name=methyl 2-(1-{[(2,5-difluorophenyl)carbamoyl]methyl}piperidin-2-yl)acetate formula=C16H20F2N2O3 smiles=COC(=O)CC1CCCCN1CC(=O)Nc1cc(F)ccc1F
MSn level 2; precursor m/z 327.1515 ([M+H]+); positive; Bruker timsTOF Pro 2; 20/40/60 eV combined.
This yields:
96.082 = 39 (C6H10N+), 128.108 = 5 (C7H14NO+), 142.047 = 4 (C7H6F2N+), 170.118 = 26 (C9H16NO2+), 253.116 = 100 (C13H15F2N2O+), 327.152 = 32 (C16H21F2N2O3+)
